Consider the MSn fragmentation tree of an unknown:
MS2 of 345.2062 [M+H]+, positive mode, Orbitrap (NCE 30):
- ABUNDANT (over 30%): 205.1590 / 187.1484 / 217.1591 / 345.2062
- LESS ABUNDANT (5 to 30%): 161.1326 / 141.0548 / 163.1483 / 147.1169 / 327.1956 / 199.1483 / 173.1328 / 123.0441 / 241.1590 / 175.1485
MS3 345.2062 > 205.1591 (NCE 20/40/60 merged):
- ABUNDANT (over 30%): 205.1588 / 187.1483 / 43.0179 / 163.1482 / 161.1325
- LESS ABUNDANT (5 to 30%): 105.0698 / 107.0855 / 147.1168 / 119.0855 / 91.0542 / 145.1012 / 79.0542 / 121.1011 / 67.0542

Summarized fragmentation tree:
C21H29O4+ -(C7H8O3)-> C14H21O+
{"formula": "C21H28O4", "smiles": "CC1CC(=O)C2=C(O1)OC1(C)CCC3C(C)(C)C=CC(=O)C3(C)C1C2"}
